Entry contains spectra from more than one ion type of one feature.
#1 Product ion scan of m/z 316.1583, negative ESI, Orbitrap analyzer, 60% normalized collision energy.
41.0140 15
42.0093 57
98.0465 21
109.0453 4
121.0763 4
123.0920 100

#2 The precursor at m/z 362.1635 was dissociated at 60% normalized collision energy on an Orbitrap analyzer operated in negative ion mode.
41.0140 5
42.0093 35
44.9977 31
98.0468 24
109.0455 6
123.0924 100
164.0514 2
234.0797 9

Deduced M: 317.1656 from 316.1583 as [M-H]-; 317.1653 from 362.1635 as [M+HCOO]-.
formula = C16H20FN5O
fragments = from the [M-H]- precursor, 109.0453 C7H6F-, 98.0465 C2H4N5-
smiles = n1nnn(C2CCCCC2)c1CNC(=O)Cc1ccc(F)cc1
